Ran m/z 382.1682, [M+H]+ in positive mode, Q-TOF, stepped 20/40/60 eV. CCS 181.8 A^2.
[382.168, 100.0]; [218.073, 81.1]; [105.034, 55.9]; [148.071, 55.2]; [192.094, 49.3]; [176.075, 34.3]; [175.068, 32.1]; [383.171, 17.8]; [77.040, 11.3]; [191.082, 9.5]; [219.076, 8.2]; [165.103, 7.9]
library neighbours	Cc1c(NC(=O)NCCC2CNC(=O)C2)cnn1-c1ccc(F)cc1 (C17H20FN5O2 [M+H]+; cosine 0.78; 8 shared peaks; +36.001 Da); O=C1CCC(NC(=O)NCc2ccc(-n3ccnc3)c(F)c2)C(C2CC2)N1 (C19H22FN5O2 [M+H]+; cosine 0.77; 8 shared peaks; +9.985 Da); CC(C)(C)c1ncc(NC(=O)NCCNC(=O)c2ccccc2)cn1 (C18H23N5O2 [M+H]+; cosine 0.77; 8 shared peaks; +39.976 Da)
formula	C20H20FN5O2
smiles	O=C(NCCNC(=O)c1ccccc1)NCc1ccc(-n2ccnc2)c(F)c1
